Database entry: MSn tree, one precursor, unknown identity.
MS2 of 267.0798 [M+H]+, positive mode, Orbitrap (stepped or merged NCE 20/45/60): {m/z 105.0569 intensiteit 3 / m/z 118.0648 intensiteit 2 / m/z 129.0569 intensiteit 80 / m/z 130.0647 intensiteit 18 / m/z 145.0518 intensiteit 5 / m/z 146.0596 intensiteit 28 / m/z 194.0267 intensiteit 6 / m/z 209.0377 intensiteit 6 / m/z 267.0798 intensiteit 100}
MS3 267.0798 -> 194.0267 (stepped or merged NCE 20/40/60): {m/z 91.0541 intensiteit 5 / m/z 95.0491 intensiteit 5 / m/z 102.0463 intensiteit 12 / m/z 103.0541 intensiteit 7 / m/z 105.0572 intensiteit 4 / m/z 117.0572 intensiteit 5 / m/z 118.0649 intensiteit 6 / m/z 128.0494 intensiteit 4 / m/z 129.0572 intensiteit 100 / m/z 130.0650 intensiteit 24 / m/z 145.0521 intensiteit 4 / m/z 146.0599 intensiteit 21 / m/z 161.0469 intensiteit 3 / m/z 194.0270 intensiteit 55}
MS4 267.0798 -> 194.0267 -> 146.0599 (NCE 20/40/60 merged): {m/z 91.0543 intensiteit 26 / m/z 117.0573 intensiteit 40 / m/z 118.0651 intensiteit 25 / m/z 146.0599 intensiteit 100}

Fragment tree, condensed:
C12H15N2O3S+ -(C3H7NO)-> C9H8NO2S+ -(OS)-> C9H8NO+
1. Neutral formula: C12H14N2O3S
2. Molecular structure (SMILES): COCCNS(=O)(=O)c1cccc2cnccc12
3. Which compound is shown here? N-(2-methoxyethyl)isoquinoline-5-sulfonamide
